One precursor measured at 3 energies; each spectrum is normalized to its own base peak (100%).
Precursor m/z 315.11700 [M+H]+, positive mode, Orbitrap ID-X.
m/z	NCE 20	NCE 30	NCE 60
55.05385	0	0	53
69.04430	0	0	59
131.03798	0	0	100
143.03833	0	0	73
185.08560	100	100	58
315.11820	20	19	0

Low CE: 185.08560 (C7H13N4S+) most intense. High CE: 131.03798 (C3H7N4S+) most intense.
{"fragments": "185.08560 C7H13N4S+; 143.03833 C4H7N4S+; 131.03798 C3H7N4S+; 55.05385 C4H7+", "formula": "C10H18N8S2", "smiles": "n1nc(SCCCCSc2nnc(C)n2N)n(N)c1C"}
